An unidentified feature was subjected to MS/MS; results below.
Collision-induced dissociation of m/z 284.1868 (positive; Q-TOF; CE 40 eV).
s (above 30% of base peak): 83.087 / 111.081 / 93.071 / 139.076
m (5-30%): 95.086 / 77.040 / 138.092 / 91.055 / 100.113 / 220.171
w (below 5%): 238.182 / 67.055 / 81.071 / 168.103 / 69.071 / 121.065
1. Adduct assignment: [M+H]+
2. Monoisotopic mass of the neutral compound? 283.1784
3. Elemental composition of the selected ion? C15H26NO4+
4. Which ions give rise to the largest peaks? 111.081 C7H11O+, 93.071 C7H9+, 83.087 C6H11+
5. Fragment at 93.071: C7H9+
6. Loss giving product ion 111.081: C8H15NO3
7. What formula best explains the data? C15H25NO4
8. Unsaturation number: 4
9. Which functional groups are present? carboxylic acid, amide
10. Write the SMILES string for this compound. CCC(CC)(CNC(=O)C12CCCC1OCC2)C(=O)O
11. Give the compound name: rac-2-({[(3aR,6aS)-hexahydro-2H-cyclopenta[b]furan-3a-yl]formamido}methyl)-2-ethylbutanoic acid
